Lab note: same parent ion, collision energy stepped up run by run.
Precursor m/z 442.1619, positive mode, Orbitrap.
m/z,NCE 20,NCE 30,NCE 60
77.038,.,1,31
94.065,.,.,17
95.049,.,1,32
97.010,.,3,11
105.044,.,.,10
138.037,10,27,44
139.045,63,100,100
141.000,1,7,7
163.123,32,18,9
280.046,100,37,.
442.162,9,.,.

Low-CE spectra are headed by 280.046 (C13H14NO2S2+); high-CE spectra are headed by 139.045 (C7H9NS+).
1. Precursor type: [M+H]+
2. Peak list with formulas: 280.046 C13H14NO2S2+, 163.123 C10H15N2+, 139.045 C7H9NS+, 138.037 C7H8NS+, 97.010 C5H5S+, 94.065 C6H8N+, 77.038 C6H5+
3. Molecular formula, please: C23H27N3O2S2
4. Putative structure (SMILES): CC(NS(=O)(=O)c1ccccc1)C(c1cccs1)N1CCN(c2ccccc2)CC1
